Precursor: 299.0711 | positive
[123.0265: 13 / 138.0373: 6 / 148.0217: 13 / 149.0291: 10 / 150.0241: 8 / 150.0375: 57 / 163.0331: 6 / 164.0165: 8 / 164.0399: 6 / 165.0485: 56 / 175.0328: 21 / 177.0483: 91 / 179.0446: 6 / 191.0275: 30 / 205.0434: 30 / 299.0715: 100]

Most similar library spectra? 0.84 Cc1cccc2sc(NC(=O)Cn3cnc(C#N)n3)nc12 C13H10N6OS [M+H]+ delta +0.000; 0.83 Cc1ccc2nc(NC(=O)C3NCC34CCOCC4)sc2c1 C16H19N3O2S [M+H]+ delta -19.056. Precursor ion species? [M+H]+. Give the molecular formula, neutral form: C13H10N6OS. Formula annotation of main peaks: 205.0434 C10H9N2OS+; 191.0275 C9H7N2OS+; 177.0483 C9H9N2S+; 175.0328 C9H7N2S+; 165.0485 C8H9N2S+; 150.0375 C8H8NS+; 149.0291 C8H7NS+; 148.0217 C8H6NS+. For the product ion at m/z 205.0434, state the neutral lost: C3H2N4. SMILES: n1cn(CC(=O)Nc2nc3ccc(C)cc3s2)nc1C#N. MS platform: Bruker timsTOF Pro 2. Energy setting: stepped 20/40/60 eV. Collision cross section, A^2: 171.8.
